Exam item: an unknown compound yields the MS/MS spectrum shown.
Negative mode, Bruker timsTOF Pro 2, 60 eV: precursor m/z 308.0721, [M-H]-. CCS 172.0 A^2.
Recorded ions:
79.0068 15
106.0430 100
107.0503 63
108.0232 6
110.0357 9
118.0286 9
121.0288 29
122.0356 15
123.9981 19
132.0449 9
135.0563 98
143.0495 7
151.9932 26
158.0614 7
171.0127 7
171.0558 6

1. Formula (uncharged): C13H15N3O4S
2. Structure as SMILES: CCOc1ccc(S(=O)(=O)Nc2ccc(O)nn2)c(C)c1
